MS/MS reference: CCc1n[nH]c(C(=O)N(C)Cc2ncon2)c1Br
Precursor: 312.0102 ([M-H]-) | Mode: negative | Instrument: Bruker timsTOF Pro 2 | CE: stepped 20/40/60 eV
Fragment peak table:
69.0093 → 40 "C2HN2O-"
78.9186 → 42 "Br-"
117.9290 → 3
172.9717 → 21 "C5H6BrN2-"
190.0755 → 5
197.9669 → 3 "C6H5BrN3-"
212.9789 → 4
215.9775 → 5 "C6H7BrN3O-"
225.9610 → 4 "C7H5BrN3O-"
229.9934 → 8 "C7H9BrN3O-"
241.9944 → 14 "C8H9BrN3O-"
266.9886 → 8
268.9938 → 68
284.0155 → 36 "C9H11BrN5O-"
312.0099 → 100 "C10H11BrN5O2-"
